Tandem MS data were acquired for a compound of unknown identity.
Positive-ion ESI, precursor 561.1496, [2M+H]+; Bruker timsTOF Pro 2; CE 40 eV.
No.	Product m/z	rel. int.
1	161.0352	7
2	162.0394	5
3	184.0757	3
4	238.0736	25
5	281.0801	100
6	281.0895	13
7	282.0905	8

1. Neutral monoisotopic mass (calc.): 280.0709
2. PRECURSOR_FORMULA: C26H17N12O4+
3. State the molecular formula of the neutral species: C13H8N6O2
4. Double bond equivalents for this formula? 13
5. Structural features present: benzene ring; imidazole; pyrimidine
6. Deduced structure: O=c1[nH]c2cccc(-c3nc(-c4ccncn4)no3)c2[nH]1
7. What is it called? 4-[3-(pyrimidin-4-yl)-1,2,4-oxadiazol-5-yl]-2,3-dihydro-1H-1,3-benzodiazol-2-one
